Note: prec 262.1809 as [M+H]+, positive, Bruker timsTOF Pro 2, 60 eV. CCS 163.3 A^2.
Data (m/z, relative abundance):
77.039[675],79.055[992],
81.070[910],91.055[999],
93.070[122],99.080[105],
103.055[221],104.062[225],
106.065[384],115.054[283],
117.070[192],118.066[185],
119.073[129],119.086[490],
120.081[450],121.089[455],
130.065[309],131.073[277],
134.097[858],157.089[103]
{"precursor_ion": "C16H24NO2+", "diagnostic_ions": "77.039 = phenyl", "formula": "C16H23NO2", "rdbe": "6", "groups": "amide, benzene ring", "smiles": "Cc1cc(C)c(NC(=O)C2CC(C)CCO2)c(C)c1"}
